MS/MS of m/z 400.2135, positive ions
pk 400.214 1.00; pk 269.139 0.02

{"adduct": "[M+H]+", "neutral_mass": "399.2059", "formula": "C24H25N5O", "smiles": "Cc1cc(C)cc(Nc2c(-c3ccc(N4CCOCC4)cc3)nc3cnccn23)c1", "name": "N-(3,5-DIMETHYLPHENYL)-2-[4-(MORPHOLIN-4-YL)PHENYL]IMIDAZO[1,2-A]PYRAZIN-3-AMINE", "instrument": "Orbitrap ID-X", "collision_energy": "20% (normalized)"}
